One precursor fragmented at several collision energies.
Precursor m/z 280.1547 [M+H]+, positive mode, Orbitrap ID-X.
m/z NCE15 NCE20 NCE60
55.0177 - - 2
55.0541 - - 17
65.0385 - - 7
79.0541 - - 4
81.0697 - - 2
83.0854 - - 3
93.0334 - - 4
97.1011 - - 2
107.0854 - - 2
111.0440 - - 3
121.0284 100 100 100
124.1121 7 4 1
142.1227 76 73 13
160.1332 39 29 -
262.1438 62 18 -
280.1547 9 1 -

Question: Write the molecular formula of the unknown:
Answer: C15H21NO4
Question: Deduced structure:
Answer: O=C(O)CCCCCCCNC(=O)c1ccccc1O
Question: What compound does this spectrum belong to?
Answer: Salcaprozic acid
